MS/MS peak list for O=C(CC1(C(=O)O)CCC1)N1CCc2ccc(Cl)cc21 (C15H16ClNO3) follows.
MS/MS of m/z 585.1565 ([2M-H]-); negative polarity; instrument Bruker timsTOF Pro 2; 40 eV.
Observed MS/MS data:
95.050   0.03 = C6H7O- / 111.009   0.24 = C5H3O3- / 139.040   1.00 = C7H7O3- / 152.027   0.48 = C8H7ClN-
292.074   0.24 = C15H15ClNO3-
